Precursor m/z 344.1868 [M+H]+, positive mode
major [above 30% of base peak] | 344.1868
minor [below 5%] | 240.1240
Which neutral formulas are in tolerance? C21H21N5 (-0.5 ppm), C14H31Cl2N3O2 (+0.6 ppm), C13H25N7O2S (+1.4 ppm), C18H30FNS2 (-2.5 ppm), C11H30N5O3PS (-3.4 ppm); 19 CHNOPSFCl formulas within 5 ppm
Proposed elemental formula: C21H21N5
What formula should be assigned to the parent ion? C21H22N5+
What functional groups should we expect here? aniline nitrogen; benzene ring; pyrazole; pyrimidine
Compound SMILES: CCc1ccc(Nc2ncnc3c2cnn3Cc2ccc(C)cc2)cc1
Name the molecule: N-(4-ethylphenyl)-1-(4-methylbenzyl)-1H-pyrazolo[3,4-d]pyrimidin-4-amine
MS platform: Orbitrap ID-X
Collision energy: NCE 20
